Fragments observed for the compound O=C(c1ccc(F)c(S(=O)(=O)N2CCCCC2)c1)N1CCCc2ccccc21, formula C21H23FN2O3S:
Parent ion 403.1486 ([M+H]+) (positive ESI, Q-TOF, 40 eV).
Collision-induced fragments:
S (>30%): 84.0808, 228.0823, 270.0600, 123.0245, 186.9866 | M (5-30%): 403.1485, 139.0195, 254.0980, 250.0542, 151.0307, 83.0732, 226.0659
